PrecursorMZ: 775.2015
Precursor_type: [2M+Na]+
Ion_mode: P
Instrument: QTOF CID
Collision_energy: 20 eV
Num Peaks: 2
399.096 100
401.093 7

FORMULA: C19H18F2N2O2S
PRECURSOR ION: C38H36F4N4NaO4S2+
